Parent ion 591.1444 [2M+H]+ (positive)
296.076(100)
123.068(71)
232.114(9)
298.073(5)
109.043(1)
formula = C14H14FNO3S
smiles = Cn1ccc(CS(=O)(=O)Cc2ccc(F)cc2)cc1=O
instrument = Bruker timsTOF Pro 2
collision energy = stepped 20/40/60 eV
ccs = 224.8
